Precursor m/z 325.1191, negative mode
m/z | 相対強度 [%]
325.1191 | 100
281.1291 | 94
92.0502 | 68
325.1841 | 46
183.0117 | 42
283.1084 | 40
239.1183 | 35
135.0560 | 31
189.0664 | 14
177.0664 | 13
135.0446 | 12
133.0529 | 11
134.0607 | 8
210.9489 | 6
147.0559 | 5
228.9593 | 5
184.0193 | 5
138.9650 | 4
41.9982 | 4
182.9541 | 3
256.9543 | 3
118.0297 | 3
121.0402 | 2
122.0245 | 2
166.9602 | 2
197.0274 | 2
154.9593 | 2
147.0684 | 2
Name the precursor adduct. [M-H]-. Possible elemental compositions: C18H18N2O4 (-0.9 ppm), C13H19ClN6O2 (+1.8 ppm), C19H19FN2S (+3.3 ppm), C13H21F3N2O2S (-3.7 ppm), C12H24Cl2N4O2 (-3.8 ppm); 27 CHNOPSFCl formulas within 5 ppm. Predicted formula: C18H18N2O4. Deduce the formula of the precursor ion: C18H17N2O4-. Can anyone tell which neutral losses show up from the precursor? C2H2O (ketene) to 283.1084; CO2 (carbon dioxide) to 281.1291. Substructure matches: carboxylic acid, amide, benzene ring. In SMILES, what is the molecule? CC(=O)Nc1ccc(C(=O)NCCc2ccc(C(=O)O)cc2)cc1. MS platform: Orbitrap ID-X. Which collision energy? NCE 20/30/45/60 merged.
